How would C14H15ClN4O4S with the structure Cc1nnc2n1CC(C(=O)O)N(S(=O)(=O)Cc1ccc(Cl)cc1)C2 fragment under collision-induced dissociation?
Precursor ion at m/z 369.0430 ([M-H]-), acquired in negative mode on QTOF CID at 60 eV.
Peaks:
dominant [30-100%]: 95.0495; 77.9786; 137.0837; 125.0158. intermediate [5-30%]: 104.9897; 96.0575; 135.0675; 63.9633. minor [0-5%]: 110.0729; 108.0588; 181.0743; 188.9776; 82.0418; 103.9816; 107.0366.
Ion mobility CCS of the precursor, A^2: 180.4
